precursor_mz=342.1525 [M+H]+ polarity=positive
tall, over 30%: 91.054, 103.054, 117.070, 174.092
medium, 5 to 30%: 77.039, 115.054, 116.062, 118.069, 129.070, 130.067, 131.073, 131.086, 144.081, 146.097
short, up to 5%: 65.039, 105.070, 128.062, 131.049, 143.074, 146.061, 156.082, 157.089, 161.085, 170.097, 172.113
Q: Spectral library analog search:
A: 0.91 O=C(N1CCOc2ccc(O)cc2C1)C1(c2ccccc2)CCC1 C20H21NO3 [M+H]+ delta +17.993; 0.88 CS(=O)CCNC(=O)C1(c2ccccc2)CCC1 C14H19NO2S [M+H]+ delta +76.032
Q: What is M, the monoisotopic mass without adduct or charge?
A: 341.1449
Q: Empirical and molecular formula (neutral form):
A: C20H23NO2S
Q: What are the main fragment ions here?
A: 174.092 C11H12NO+; 146.097 C10H12N+; 131.086 C10H11+; 130.067 C9H8N+; 117.070 C9H9+; 115.054 C9H7+; 103.054 C8H7+; 91.054 C7H7+
Q: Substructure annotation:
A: amide; benzene ring
Q: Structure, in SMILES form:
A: O=C(NCCS(=O)Cc1ccccc1)C1(c2ccccc2)CCC1
Q: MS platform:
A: Bruker timsTOF Pro 2
Q: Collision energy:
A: 60 eV
Q: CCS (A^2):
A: 180.2
